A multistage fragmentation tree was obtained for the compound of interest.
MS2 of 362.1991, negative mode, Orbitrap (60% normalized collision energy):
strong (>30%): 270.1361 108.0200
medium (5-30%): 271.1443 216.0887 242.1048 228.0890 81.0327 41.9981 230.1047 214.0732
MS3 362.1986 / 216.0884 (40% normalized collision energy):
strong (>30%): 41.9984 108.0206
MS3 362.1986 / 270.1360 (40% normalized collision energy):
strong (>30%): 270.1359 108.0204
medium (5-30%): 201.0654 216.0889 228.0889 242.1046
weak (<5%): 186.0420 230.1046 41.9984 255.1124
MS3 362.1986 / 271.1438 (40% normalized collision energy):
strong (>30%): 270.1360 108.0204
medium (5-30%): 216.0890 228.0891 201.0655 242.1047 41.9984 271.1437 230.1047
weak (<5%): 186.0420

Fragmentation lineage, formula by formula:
C21H24N5O-, minus C11H14 gives C10H10N5O-
C21H24N5O-, minus C7H8 gives C14H16N5O-
C21H24N5O-, minus C7H7 gives C14H17N5O-
Question: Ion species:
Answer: [M-H]-
Question: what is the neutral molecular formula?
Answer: C21H25N5O
Question: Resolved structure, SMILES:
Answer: c1cccc(Cn2cc(NC(=O)c3cn(C)nc3C3CCCCC3)cn2)c1
